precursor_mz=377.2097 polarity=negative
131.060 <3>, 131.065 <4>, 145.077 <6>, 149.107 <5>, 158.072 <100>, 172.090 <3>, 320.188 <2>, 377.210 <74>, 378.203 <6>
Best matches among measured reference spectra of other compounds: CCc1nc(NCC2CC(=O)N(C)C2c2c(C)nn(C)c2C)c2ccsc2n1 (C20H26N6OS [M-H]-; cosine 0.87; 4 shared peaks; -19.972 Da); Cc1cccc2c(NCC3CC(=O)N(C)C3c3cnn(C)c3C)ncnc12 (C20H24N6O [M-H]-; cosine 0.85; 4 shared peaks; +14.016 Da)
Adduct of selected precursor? [M-H]-
Formulas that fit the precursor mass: C21H26N6O (+0.4 ppm), C20H30F4O2 (-3.2 ppm), C17H34N2O5S (-4.9 ppm), C15H30F4N2O4 (+7.4 ppm); 47 CHNOPSFCl formulas within 10 ppm
Chemical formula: C21H26N6O
Which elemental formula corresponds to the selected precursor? C21H25N6O-
Exercise: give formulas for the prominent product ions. 158.072 C9H8N3-, 149.107 C9H13N2-, 145.077 C9H9N2-, 131.060 C8H7N2-
Inferred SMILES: C1(c2c(C)nn(C)c2C)C(CNc2ncnc3c(C)cccc23)CC(=O)N1C
Instrument: Bruker timsTOF Pro 2
Which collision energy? 40 eV
CCS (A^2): 193.1
